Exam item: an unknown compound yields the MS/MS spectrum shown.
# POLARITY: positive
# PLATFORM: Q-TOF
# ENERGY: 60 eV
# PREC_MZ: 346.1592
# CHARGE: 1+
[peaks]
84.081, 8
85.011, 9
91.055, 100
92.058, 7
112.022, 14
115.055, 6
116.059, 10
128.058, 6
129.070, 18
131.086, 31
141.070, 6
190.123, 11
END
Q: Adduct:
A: [M+H]+
Q: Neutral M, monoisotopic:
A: 345.1511
Q: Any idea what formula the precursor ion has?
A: C18H24N3O2S+
Q: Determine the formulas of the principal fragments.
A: 131.086 C10H11+; 129.070 C10H9+; 91.055 C7H7+
Q: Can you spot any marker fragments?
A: 91.055 = benzyl/tropylium, 84.081 = tetrahydropyridinium (piperidine type)
Q: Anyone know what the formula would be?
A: C18H23N3O2S
Q: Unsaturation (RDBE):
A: 9
Q: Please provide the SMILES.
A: CCc1ncsc1NC(=O)C(c1ccccc1)N1CCC(O)CC1
